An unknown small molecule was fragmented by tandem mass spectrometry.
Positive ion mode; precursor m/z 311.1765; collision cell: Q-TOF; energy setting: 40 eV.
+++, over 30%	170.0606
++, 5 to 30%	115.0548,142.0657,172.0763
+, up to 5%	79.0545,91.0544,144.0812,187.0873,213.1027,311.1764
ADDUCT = [M+H]+
NEUTRAL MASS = 310.1681
PRECURSOR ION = C19H23N2O2+
FRAGMENTS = 172.0763 C11H10NO+; 170.0606 C11H8NO+; 142.0657 C10H8N+
FORMULA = C19H22N2O2
RDBE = 10
GROUPS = amide; alcohol; benzene ring; pyridine
SMILES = C1C2CC(CO)CC2C1NC(=O)c1cnc2ccccc2c1C
